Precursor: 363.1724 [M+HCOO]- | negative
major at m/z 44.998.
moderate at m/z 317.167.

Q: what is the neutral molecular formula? C18H23FN2O2. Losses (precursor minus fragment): CH2O2 (formic acid from the adduct) to 317.167. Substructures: amide, lactam, benzene ring, aryl fluoride. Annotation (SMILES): Cc1cccc(F)c1CNC(=O)C1CC(=O)N(C2CCCC2)C1. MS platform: Orbitrap ID-X. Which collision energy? NCE 15.
